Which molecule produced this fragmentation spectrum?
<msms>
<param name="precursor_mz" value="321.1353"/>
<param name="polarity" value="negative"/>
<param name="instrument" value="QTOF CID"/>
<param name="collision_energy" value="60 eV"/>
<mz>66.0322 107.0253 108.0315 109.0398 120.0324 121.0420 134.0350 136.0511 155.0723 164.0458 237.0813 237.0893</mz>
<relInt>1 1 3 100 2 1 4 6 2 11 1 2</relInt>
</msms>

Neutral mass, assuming [M-H]-: 321.1353 + 1.0073 = 322.1426 Da.
Elemental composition C18H18N4O2 (-1.2 ppm, RDBE 12), picked from 38 formulas within 10 ppm.
Identify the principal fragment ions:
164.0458 C7H6N3O2-, loss of C11H11N
136.0511 C6H6N3O-, loss of C12H11NO
134.0350 C6H4N3O-, loss of C12H13NO
109.0398 C5H5N2O-, loss of C13H12N2O
108.0315 C5H4N2O-, loss of C13H13N2O
Assigned: N-[(4-methyl-6-oxo-1,6-dihydropyrimidin-2-yl)methyl]-4-[(1H-pyrrol-1-yl)methyl]benzamide / C18H18N4O2 / Cc1cc(=O)[nH]c(CNC(=O)c2ccc(Cn3cccc3)cc2)n1
